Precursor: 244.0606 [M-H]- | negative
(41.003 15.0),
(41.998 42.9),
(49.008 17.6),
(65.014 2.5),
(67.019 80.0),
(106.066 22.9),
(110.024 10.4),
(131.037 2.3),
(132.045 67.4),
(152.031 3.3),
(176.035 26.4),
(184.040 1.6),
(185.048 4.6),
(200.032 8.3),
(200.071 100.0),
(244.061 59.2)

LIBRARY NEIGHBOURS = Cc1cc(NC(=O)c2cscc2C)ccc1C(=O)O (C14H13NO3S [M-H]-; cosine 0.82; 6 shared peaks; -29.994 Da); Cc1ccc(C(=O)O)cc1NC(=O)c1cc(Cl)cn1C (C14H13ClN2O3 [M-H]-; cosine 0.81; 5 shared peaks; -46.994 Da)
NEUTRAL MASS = 245.0688
FORMULA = C13H11NO4
FRAGMENTS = 200.071 C12H10NO2-; 132.045 C8H6NO-; 67.019 C4H3O-
DIAGNOSTIC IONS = 41.998 = cyanate
SMILES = Cc1ccc(C(=O)O)cc1NC(=O)c1ccco1
INSTRUMENT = Orbitrap ID-X, MSn scans merged into one pseudo-MS2
COLLISION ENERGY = stepped or merged NCE 20/30/40/60
